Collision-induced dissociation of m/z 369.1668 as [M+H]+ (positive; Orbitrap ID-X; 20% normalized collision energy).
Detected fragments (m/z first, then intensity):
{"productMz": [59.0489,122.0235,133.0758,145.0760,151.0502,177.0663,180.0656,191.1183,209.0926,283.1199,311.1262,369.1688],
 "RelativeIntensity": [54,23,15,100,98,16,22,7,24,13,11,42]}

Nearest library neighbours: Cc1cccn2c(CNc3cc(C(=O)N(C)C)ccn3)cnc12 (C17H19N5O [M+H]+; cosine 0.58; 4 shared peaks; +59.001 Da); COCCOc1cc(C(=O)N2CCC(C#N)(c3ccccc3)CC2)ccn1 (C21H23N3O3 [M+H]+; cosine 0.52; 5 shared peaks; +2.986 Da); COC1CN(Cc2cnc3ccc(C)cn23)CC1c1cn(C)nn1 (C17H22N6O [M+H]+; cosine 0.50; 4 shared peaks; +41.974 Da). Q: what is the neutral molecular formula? C18H20N6O3. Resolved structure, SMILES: COCCOc1cc(C(=O)NCc2nnnn2-c2ccc(C)cc2)ccn1.
